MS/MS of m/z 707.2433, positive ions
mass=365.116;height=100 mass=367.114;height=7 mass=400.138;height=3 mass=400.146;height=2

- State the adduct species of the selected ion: [2M+Na]+
- What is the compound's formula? C16H18N6OS
- State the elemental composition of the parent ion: C32H36N12NaO2S2+
- Top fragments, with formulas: 365.116 C16H18N6NaOS+
- MS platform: Bruker timsTOF Pro 2
- CE: 20 eV
- Collision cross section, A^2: 263.3
